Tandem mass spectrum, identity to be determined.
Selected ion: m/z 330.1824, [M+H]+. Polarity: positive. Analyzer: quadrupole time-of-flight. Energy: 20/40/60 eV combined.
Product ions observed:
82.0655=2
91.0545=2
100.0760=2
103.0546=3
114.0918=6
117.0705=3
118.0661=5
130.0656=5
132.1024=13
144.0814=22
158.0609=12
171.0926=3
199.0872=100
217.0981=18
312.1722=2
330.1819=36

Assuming [M+H]+, what neutral mass results? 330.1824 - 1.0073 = 329.1751 Da.
Q: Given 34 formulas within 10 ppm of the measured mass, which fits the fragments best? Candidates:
C10H25ClFN7O2 +2.7 ppm, 77%
C9H25FN7O3P +3.3 ppm, 93%
C18H23N3O3 +3.6 ppm, 100%
C11H20FN9O2 +8.3 ppm, 92%
In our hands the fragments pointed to C18H23N3O3: +3.6 ppm, RDBE 9.
Interpreting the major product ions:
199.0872 C12H11N2O+, loss of C6H13NO2
132.1024 C6H14NO2+, loss of C12H10N2O
114.0918 C6H12NO+, loss of C12H12N2O2
The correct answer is [(2S,4R)-4-methoxy-1-[5-methyl-2-(3-methylphenyl)-1H-imidazole-4-carbonyl]pyrrolidin-2-yl]methanol, C18H23N3O3, SMILES C1C(OC)CC(CO)N1C(=O)c1nc(-c2cccc(C)c2)[nH]c1C.
